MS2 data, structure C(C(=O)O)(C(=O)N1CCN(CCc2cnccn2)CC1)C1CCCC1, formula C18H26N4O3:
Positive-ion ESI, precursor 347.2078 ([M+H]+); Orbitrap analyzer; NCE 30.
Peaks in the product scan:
```text
{99.0916, 100}
{209.1649, 68}
{193.1448, 65}
{253.1547, 31}
{101.1073, 10}
{109.0648, 5}
```
